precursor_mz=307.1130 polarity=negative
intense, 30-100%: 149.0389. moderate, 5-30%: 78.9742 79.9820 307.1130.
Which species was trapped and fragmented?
[M-H]-
Monoisotopic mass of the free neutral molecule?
308.1195
Elemental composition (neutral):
C15H20N2O3S
Precursor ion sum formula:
C15H19N2O3S-
Fragmentation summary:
149.0389 C4H9N2O2S-; 79.9820 H2NO2S-; 78.9742 HNO2S-
Tentative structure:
NS(=O)(=O)C1CCN(C(=O)Cc2ccc3c(c2)CCC3)C1
Which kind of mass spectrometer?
Bruker timsTOF Pro 2
Energy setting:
20/40/60 eV combined
CCS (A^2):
178.4
